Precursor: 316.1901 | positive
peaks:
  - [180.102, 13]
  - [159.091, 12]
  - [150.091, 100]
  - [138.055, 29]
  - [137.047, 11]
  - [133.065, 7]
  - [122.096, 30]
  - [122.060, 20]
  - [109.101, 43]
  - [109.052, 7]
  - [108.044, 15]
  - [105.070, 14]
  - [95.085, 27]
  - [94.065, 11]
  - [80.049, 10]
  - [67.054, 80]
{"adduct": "[M+H]+", "formula": "C19H25NO3", "smiles": "CCCc1cc2c(cc1NC(=O)CC1CC3CCC1C3)OCO2", "name": "2-bicyclo[2.2.1]hept-2-yl-N-(6-propyl-1,3-benzodioxol-5-yl)acetamide", "instrument": "Orbitrap ID-X", "collision_energy": "NCE 60%"}
